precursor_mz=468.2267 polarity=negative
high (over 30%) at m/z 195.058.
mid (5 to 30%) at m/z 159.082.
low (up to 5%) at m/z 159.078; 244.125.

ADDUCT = [M+HCOO]-
NEUTRAL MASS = 423.2289
CANDIDATE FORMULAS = C22H34ClN3O3 (-0.9 ppm), C15H34ClN9OS (-2.5 ppm), C28H29N3O (-6.1 ppm), C16H32F2N7O2P (-9.0 ppm); 68 CHNOPSFCl formulas within 10 ppm
FORMULA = C22H34ClN3O3
FRAGMENTS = 195.058 C11H12ClO-; 159.082 C11H11O-
SMILES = CC1CN(CCN(C)C(=O)NCC2(c3ccc(Cl)cc3)CCOCC2)CC(C)O1
INSTRUMENT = Bruker timsTOF Pro 2
COLLISION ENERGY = 40 eV
CCS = 213.8
